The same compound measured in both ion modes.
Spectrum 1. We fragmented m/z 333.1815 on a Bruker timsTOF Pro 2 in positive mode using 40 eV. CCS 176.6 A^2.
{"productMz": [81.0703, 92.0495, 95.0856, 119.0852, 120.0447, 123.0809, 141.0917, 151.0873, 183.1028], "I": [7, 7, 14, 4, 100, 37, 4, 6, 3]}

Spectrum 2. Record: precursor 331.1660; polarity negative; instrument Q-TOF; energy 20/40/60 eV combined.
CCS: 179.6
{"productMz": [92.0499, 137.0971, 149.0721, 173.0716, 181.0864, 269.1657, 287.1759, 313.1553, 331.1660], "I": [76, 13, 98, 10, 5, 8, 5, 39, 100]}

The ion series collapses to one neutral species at 332.1742 from 333.1815 as [M+H]+; 332.1733 from 331.1660 as [M-H]-.
1. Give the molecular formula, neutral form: C18H24N2O4
2. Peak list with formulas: from the [M+H]+ precursor, 123.0809 C8H11O+, 120.0447 C7H6NO+, 95.0856 C7H11+, 92.0495 C6H6N+, 81.0703 C6H9+
3. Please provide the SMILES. CNC(=O)c1ccccc1NC(=O)CC1(CC(=O)O)CCCCC1
